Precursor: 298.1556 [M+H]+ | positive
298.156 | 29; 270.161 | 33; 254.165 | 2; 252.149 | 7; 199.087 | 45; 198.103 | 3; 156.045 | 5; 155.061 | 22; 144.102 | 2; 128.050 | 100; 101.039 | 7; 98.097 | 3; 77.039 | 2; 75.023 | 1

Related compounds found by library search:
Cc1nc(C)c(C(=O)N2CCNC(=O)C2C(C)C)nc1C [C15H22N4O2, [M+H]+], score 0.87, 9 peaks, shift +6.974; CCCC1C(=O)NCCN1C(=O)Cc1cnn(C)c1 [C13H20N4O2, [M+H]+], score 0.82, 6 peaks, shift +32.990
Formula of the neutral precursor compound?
C17H19N3O2
Annotate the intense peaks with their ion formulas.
270.161 C16H20N3O+, 252.149 C16H18N3+, 199.087 C12H11N2O+, 155.061 C10H7N2+, 128.050 C9H6N+
Motif-indicating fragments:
77.039 = phenyl
RDBE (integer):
10
Proper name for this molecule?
4-(isoquinoline-1-carbonyl)-3-(propan-2-yl)piperazin-2-one
What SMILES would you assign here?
CC(C)C1C(=O)NCCN1C(=O)c1nccc2ccccc12
Instrument:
Bruker timsTOF Pro 2
CE:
20/40/60 eV combined
CCS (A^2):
165.6
